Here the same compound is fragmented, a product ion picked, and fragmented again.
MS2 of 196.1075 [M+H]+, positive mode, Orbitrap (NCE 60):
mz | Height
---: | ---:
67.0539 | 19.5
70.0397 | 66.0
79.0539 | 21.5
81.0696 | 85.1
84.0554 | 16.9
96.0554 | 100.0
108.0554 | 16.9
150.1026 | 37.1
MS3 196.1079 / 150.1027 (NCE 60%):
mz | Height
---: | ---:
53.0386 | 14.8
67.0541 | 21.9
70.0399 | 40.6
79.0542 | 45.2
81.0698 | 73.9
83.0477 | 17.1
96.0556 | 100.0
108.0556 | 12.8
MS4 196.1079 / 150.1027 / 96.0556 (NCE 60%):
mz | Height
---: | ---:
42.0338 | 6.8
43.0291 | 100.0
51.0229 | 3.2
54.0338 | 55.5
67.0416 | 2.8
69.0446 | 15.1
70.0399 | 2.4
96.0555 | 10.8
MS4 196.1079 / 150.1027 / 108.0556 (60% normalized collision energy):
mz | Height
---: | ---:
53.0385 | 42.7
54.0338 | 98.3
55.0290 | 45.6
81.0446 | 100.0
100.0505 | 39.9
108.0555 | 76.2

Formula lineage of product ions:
C9H14N3O2+, minus CH2O2 gives C8H12N3+, minus C4H6 gives C4H6N3+
C9H14N3O2+, minus CH2O2 gives C8H12N3+, minus C3H6 gives C5H6N3+
Identify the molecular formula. C9H13N3O2. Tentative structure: O=C(O)C1CCC(c2ncn[nH]2)CC1.
